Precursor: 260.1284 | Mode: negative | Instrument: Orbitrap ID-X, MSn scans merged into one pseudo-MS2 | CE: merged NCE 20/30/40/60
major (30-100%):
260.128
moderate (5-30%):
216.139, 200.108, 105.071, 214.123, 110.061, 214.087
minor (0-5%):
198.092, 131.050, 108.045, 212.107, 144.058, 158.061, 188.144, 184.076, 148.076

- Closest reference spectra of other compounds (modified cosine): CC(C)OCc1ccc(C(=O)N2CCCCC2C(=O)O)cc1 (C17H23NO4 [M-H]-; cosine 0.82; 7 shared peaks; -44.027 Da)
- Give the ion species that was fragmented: [M-H]-
- Which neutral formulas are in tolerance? C10H20ClN5O (+0.1 ppm), C9H20N5O2P (+0.8 ppm), C13H21F2NS (-2.3 ppm), C15H19NO3 (-3.1 ppm); 6 CHNOPSFCl formulas within 5 ppm
- From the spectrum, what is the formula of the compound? C15H19NO3
- What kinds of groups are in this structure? carboxylic acid; amide; benzene ring; piperidine
- Which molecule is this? 1-(2,3-DIMETHYLBENZOYL)PIPERIDINE-2-CARBOXYLIC ACID
- Inferred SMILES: Cc1cccc(C(=O)N2CCCCC2C(=O)O)c1C
